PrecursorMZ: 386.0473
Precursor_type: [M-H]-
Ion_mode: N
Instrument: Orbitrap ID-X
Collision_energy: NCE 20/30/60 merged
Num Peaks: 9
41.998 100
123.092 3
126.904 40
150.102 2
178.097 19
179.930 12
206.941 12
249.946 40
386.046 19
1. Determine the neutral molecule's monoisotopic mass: 387.0556
2. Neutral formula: C13H18IN5O
3. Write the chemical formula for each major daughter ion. 249.946 C5H5IN3O-, 206.941 C4H4IN2-, 178.097 C9H12N3O-, 126.904 I-, 41.998 CNO-
4. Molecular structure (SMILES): Cn1ncc(I)c1C(=O)NCc1cc(C(C)(C)C)n[nH]1
